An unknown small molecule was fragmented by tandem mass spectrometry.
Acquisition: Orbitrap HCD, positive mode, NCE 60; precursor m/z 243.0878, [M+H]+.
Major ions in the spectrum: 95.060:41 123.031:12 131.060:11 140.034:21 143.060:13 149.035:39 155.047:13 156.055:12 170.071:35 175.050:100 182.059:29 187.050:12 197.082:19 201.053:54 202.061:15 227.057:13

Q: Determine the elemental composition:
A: C12H10N4O2
Q: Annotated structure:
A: Cn1cc(-c2cn3ccc(C(=O)O)cc3n2)cn1
Q: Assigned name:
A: 2-(1-methyl-1H-pyrazol-4-yl)imidazo[1,2-a]pyridine-7-carboxylic acid
